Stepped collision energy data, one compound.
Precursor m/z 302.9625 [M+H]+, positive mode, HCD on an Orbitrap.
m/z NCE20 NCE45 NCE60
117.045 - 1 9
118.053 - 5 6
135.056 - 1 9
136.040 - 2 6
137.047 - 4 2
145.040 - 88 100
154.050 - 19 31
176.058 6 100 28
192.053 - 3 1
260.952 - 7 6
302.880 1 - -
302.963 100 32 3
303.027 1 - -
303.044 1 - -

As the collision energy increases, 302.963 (C9H8IN2O2+) gives way to 145.040 (C8H5N2O+) as the dominant ion.
Q: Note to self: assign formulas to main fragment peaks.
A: 176.058 C9H8N2O2+; 145.040 C8H5N2O+
Q: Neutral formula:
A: C9H7IN2O2
Q: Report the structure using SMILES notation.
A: COC(=O)c1ccc2ncc(I)n2c1
